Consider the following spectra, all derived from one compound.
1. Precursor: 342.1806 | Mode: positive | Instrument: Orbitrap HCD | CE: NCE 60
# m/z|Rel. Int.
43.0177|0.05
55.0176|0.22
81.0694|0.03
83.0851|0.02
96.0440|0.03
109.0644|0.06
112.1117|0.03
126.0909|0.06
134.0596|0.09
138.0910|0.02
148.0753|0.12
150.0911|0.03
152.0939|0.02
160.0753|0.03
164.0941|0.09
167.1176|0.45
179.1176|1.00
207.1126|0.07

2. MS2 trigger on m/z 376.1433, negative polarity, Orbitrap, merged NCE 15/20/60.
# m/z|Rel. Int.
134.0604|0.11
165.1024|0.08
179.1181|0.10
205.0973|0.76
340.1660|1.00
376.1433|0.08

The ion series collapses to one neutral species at 341.1733 from 342.1806 as [M+H]+, 341.1739 from 376.1433 as [M+Cl]-.
1. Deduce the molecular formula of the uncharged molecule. C19H23N3O3
2. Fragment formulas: from the [M+Cl]- precursor, 340.1660 C19H22N3O3-, 205.0973 C11H13N2O2-, 179.1181 C10H15N2O-
3. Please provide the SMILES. CC(=O)c1cccc(NC(=O)Cn2c(C)nc(C(C)(C)C)cc2=O)c1
